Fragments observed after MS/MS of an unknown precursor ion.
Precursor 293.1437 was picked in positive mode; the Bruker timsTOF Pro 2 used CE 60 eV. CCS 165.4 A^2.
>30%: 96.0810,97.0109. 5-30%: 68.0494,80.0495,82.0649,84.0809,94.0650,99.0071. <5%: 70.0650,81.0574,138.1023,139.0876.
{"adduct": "[M+H]+", "neutral_mass": "292.1358", "precursor_ion": "C14H21N4OS+", "formula": "C14H20N4OS", "rdbe": "7", "groups": "secondary amine; tertiary amine; piperidine; thiophene", "smiles": "Cc1nc(CN2CCCC(NCc3cccs3)C2)no1"}
